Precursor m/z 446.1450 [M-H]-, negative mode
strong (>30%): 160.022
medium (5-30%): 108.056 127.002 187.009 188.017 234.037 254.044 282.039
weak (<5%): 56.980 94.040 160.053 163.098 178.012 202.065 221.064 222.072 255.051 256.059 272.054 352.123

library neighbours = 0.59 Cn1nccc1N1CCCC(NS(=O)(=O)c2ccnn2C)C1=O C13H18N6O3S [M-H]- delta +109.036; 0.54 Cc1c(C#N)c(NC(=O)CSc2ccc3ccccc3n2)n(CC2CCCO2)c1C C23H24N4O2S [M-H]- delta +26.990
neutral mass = 447.1529
candidate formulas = C13H31Cl2N9S2 (+0.4 ppm), C24H22FN5OS (-1.4 ppm), C21H28F3NO2S2 (+2.1 ppm), C15H21F3N9O2P (+3.3 ppm); 108 CHNOPSFCl formulas within 5 ppm
formula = C24H22FN5OS
fragments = 254.044 C15H9FNS-, 188.017 C10H6NOS-, 160.022 C9H6NS-, 127.002 C6H4FS-, 108.056 C5H6N3-
smiles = O=C(Cc1c(Sc2cccc(F)c2)[nH]c2ccccc12)N1CCN(c2ncccn2)CC1
name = 2-{2-[(3-FLUOROPHENYL)SULFANYL]-1H-INDOL-3-YL}-1-[4-(PYRIMIDIN-2-YL)PIPERAZIN-1-YL]ETHAN-1-ONE
instrument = Orbitrap ID-X
collision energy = 60% (normalized)
